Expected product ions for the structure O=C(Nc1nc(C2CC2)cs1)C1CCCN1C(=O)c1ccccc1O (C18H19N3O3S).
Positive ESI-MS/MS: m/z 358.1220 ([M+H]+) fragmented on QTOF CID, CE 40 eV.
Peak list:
121.0298 100
70.0658 64
119.0869 56
141.0485 27
173.0839 9
218.0818 7
